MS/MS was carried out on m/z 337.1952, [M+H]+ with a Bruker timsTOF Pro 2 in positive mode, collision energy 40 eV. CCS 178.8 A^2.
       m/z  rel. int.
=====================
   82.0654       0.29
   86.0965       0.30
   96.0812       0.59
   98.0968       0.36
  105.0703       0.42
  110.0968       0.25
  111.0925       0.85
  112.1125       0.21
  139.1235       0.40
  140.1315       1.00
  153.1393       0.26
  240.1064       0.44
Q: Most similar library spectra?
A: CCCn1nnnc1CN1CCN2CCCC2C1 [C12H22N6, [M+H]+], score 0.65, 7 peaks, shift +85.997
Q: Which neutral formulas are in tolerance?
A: C18H28N2O2S (+2.3 ppm), C17H33ClO2S (-3.1 ppm), C15H27ClF2N4 (-3.9 ppm); 32 CHNOPSFCl formulas within 10 ppm
Q: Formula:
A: C18H28N2O2S
Q: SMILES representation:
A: Cc1ccc(C)c(S(=O)(=O)CCN2CCCN(C3CC3)CC2)c1
